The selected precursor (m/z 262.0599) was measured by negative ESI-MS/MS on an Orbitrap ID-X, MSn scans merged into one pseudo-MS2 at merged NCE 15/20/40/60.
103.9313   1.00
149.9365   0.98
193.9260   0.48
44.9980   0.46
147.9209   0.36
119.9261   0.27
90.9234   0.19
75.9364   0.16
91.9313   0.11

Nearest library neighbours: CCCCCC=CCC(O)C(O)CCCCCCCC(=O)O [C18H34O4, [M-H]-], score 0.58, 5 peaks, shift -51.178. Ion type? [M+Cl]-. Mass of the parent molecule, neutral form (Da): 227.0906. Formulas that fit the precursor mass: C9H13N3O4 (-0.5 ppm), C7H15F2N3OS (+0.5 ppm), C9H19ClFNS (-2.5 ppm). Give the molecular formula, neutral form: C9H13N3O4. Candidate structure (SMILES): Nc1ccn(C2CC(O)C(CO)O2)c(=O)n1.
